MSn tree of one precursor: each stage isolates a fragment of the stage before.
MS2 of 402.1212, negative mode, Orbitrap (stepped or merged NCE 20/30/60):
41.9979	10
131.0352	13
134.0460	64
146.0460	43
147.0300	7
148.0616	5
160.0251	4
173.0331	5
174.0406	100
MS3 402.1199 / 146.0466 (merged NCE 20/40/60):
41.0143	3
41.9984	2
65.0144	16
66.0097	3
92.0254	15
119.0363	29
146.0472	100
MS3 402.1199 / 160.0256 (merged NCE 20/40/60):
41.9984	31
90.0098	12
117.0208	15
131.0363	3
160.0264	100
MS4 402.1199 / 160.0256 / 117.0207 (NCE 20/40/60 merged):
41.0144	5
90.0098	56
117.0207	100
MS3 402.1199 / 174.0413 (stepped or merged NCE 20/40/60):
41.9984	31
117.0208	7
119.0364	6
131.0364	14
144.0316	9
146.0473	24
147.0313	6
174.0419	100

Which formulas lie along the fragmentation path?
C21H16N5O4-, minus C15H12O4 gives C6H4N5-
C21H16N5O4-, minus C15H14O3 gives C6H2N5O-, minus CHNO gives C5HN4-
C21H16N5O4-, minus C14H12O3 gives C7H4N5O-
{"adduct": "[M-H]-", "formula": "C21H17N5O4", "smiles": "O=C(O)Cn1cnc2c(NC(=O)OC(c3ccccc3)c3ccccc3)ncnc21"}
